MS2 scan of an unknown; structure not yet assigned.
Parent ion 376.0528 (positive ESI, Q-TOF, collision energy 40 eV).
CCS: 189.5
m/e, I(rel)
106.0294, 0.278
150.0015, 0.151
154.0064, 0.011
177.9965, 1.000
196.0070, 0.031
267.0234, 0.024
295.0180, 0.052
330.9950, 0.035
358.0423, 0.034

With [M+H]+ as the ion type, we get M = 376.0528 - 1.0073 = 375.0455.
Entry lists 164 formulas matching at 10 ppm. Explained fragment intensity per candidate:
C14H9N5O8 +1.1 ppm, 100%
C15H13N5O3S2 -1.2 ppm, 100%
C17H14ClN3O3S +2.9 ppm, 100%
Both C17H14ClN3O3S and C14H9N5O8 annotate the same product ions, yet the formula is C17H14ClN3O3S (+2.9 ppm, RDBE 12).
The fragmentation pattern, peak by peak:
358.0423 C17H13ClN3O2S+, loss of water (H2O)
330.9950 C15H8ClN2O3S+, loss of dimethylamine or ethylamine (C2H7N)
295.0180 C15H7N2O3S+, loss of C2H8ClN
177.9965 C8H4NO2S+, loss of C9H11ClN2O
150.0015 C7H4NOS+, loss of C10H11ClN2O2
Note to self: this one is c1cc(Cl)c(NC(=O)c2csc(-c3ccco3)n2)cc1C(=O)N(C)C, C17H14ClN3O3S.
